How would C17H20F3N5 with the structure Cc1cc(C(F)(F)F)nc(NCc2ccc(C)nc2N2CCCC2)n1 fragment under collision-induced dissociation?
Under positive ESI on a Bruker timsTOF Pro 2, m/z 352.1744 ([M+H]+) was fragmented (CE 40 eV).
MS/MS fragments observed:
106.066 (20%), 145.076 (2%), 147.093 (3%), 160.100 (4%), 163.123 (9%), 173.108 (4%), 175.124 (100%)
